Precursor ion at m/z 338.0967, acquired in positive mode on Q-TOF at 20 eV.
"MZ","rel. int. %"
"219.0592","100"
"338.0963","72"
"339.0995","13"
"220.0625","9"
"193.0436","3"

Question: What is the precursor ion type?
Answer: [M+H]+
Question: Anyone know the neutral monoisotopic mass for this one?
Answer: 337.0885
Question: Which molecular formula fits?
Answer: C18H15N3O2S
Question: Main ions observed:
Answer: 219.0592 C11H11N2OS+
Question: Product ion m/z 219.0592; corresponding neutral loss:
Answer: C7H5NO
Question: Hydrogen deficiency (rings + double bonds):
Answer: 13
Question: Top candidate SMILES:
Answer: Cc1ccc(-c2ccc(=O)n(CCOc3cccc(C#N)c3)n2)s1
